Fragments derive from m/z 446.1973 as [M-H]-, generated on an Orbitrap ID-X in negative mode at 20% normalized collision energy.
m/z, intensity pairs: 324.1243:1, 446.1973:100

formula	C27H29NO5
rdbe	14
smiles	CCOc1ccc(C2C(C(=O)OC)=C(C)NC3=C2C(=O)CC(c2ccc(OC)cc2)C3)cc1
